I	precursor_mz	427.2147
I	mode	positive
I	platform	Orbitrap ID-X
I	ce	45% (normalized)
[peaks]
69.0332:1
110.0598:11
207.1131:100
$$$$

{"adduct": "[M+H]+", "candidate_formulas": "C18H31ClN8S (-1.6 ppm), C23H27FN4O3 (+1.7 ppm), C23H35FO2S2 (+2.8 ppm), C14H32FN8O2PS (-3.8 ppm), C22H31FO7 (+4.8 ppm); 56 CHNOPSFCl formulas within 5 ppm", "formula": "C23H27FN4O3", "precursor_ion": "C23H28FN4O3+", "fragments": "207.1131 C11H15N2O2+", "class": "Organoheterocyclic compounds > Pyridopyrimidines", "smiles": "Cc1nc2n(c(=O)c1CCN1CCC(c3noc4cc(F)ccc34)CC1)CCCC2O", "name": "Paliperidone"}
